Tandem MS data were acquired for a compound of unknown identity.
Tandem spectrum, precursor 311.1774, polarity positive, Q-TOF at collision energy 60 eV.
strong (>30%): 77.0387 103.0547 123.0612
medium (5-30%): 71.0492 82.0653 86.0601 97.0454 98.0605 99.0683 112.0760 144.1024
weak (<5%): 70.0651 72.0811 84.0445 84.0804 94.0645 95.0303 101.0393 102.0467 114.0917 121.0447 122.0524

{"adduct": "[M+H]+", "precursor_ion": "C16H24FN2O3+", "formula": "C16H23FN2O3", "smiles": "COCC1COCCN1CC(=O)NCc1ccc(C)c(F)c1"}
